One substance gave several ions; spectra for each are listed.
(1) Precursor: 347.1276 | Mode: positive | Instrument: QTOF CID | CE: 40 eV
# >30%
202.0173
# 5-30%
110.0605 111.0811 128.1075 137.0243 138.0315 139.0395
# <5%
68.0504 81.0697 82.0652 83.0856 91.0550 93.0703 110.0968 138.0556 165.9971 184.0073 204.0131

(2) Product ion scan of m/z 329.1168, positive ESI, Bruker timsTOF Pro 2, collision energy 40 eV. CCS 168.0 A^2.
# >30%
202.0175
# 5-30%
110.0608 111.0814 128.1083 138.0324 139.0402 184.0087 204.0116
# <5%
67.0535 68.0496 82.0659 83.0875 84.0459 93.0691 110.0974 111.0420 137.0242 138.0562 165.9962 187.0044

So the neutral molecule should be 346.1203 from 347.1276 as [M+H]+; 346.1201 from 329.1168 as [M+H-H2O]+.
- Candidate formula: C14H22N2O6S
- What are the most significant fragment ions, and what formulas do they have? from the [M+H]+ precursor, 202.0173 C7H8NO4S+; 139.0395 C7H7O3+; 128.1075 C7H14NO+; 111.0811 C7H11O+; 110.0605 C6H8NO+
- Structure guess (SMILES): Cc1oc(C)c(S(N)(=O)=O)c1C(=O)NCCC1(O)CCCOC1
